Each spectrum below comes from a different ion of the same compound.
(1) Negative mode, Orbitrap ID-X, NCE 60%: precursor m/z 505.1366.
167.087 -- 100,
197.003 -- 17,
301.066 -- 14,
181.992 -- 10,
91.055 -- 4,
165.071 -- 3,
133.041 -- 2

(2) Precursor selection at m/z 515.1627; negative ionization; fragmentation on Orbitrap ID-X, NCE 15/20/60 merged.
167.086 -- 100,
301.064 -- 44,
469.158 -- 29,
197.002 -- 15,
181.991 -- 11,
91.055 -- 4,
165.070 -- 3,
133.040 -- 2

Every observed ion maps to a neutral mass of 470.1672 from 505.1366 as [M+Cl]-, 470.1645 from 515.1627 as [M+HCOO]-.
{"formula": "C28H26N2O3S", "fragments": "from the [M+HCOO]- precursor, 469.158 C28H25N2O3S-, 301.064 C15H13N2O3S-, 197.002 C7H5N2O3S-, 181.991 C7H4NO3S-, 91.055 C7H7-", "smiles": "C(CNS(=O)(=O)c1ccc(NC(=O)C(c2ccccc2)c2ccccc2)cc1)c1ccccc1", "name": "2,2-diphenyl-N-(4-{[(2-phenylethyl)amino]sulfonyl}phenyl)acetamide"}
